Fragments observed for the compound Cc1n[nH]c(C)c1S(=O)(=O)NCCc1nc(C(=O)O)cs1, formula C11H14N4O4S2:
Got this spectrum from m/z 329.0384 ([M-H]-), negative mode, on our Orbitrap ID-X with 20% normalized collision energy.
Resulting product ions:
* 56.980 -> 5
* 77.965 -> 12
* 95.061 -> 20
* 98.007 -> 4
* 125.017 -> 3
* 141.996 -> 43
* 186.034 -> 66
* 188.979 -> 7
* 285.048 -> 100
* 329.038 -> 18
